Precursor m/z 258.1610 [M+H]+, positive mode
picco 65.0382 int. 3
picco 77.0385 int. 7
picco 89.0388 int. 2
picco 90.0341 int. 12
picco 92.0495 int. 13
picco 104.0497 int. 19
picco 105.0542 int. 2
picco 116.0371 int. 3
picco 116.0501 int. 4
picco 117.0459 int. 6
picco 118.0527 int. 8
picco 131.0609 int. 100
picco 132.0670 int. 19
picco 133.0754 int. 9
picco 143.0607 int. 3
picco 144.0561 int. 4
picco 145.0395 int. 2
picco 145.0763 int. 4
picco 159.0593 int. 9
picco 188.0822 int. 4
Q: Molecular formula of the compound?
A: C15H19N3O
Q: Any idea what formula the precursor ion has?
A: C15H20N3O+
Q: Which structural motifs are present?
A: amide; benzene ring; piperidine; imidazole
Q: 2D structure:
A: CC1CCCN(C(=O)c2cccc3ncn(C)c23)C1
Q: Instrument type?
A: Bruker timsTOF Pro 2
Q: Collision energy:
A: 60 eV
Q: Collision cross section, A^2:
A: 162.5
